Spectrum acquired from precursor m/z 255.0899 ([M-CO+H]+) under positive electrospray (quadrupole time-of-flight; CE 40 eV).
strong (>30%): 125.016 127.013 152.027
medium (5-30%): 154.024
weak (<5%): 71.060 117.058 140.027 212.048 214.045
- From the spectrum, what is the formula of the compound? C13H15ClN2O3
- Connectivity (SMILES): Clc1ccccc1C1C(=O)NCCN1CC(=O)OC
